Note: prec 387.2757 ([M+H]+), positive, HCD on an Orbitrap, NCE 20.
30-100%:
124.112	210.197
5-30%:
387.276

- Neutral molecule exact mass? 386.2682
- Formula: C22H34N4O2
- formula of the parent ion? C22H35N4O2+
- Which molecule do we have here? N-[2-(3-methoxyphenyl)ethyl]-4-{8-methyl-8-azabicyclo[3.2.1]octan-3-yl}piperazine-1-carboxamide
- Annotation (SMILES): COc1cccc(CCNC(=O)N2CCN(C3CC4CCC(C3)N4C)CC2)c1
